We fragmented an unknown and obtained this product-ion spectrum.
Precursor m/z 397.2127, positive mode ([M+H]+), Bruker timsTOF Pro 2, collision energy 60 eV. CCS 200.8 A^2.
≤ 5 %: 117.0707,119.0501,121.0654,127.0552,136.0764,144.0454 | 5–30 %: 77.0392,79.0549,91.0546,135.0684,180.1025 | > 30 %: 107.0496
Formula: C23H28N2O4
Smiles: O=C(NCc1ccccc1OC1CCCC1)N1CCOC(c2cccc(O)c2)C1
